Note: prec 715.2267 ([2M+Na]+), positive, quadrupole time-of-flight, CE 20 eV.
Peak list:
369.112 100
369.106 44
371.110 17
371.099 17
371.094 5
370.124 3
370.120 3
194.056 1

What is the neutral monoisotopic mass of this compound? 346.1197. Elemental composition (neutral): C17H19ClN4O2. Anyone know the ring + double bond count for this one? 10.
